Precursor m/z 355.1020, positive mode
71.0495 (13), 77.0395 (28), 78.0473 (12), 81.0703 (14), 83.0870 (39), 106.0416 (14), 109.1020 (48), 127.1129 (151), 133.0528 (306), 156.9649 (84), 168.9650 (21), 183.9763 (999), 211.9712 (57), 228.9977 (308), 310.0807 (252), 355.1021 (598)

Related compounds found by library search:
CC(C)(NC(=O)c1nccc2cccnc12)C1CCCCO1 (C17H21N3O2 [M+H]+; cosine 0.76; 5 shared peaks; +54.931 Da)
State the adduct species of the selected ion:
[M+H]+
Anyone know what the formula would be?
C16H23BrN2O2
What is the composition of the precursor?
C16H24BrN2O2+
Output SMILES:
c1(Br)cccc(C(NC(C)CC2CCOCC2)C(N)=O)c1
Instrument:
Bruker timsTOF Pro 2
Which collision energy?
stepped 20/40/60 eV
Collision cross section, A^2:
176.2
